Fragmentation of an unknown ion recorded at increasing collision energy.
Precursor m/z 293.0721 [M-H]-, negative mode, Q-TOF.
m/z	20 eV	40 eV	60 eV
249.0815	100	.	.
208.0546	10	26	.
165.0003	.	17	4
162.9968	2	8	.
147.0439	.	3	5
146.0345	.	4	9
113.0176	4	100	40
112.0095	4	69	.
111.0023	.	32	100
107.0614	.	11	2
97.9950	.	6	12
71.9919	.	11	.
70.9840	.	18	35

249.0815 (C11H13N4OS-) dominates at low energy and 111.0023 (C4H3N2S-) at high energy.
- For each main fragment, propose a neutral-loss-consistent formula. 249.0815 C11H13N4OS-, 113.0176 C4H5N2S-, 111.0023 C4H3N2S-, 107.0614 C6H7N2-
- Neutral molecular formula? C12H14N4O3S
- Please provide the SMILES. CCCn1cc(C(=O)NCc2nc(C(=O)O)cs2)cn1
